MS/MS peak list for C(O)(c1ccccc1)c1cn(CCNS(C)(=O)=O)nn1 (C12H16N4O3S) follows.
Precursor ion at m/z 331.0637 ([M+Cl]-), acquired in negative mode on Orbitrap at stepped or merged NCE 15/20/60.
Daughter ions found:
{"peakList": [[68.0248,358],[174.0673,302],[295.0869,999],[331.0631,22]]}
